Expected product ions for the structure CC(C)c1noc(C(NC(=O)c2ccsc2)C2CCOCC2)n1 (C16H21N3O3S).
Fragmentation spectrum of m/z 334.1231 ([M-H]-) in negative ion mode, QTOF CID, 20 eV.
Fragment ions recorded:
abundant (>30%) at m/z 222.0596 [C11H12NO2S-], 265.0656, 334.1240 [C16H20N3O3S-].
less abundant (5-30%) at m/z 126.0024 [C5H4NOS-].
low abundance (<5%) at m/z 192.0495 [C10H10NOS-], 223.0671 [C11H13NO2S-].
Ion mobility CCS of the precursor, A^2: 186.8
